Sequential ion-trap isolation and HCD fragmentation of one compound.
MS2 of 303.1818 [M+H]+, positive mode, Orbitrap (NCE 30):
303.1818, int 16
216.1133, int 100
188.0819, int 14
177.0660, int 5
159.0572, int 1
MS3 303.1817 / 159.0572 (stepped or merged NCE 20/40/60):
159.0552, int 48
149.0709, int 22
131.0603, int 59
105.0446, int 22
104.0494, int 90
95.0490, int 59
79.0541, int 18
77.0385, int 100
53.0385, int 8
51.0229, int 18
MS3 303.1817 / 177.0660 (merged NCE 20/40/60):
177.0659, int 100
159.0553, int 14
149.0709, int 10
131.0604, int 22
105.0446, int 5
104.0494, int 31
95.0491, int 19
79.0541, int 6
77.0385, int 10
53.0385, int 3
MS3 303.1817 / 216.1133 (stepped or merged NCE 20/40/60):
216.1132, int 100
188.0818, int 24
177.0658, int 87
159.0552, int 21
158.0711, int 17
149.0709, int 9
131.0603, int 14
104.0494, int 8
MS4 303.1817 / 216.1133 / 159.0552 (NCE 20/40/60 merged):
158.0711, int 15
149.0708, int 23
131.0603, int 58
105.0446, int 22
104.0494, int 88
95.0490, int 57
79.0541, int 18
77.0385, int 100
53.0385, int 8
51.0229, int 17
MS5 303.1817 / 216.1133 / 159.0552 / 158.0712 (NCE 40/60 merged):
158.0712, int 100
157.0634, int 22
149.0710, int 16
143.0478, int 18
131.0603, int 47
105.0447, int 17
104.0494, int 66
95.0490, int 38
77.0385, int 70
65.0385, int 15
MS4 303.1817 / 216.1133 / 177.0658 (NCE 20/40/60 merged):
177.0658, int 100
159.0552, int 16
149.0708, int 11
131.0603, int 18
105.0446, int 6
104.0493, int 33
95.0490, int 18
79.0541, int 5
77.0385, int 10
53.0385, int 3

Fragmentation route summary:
C16H23N4O2+, minus C4H9NO gives C12H14N3O+, minus C3H7N gives C9H7N2O+
{"formula": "C16H22N4O2", "smiles": "Cc1ccn2cc(C(=O)NCCCN3CCOCC3)nc2c1"}
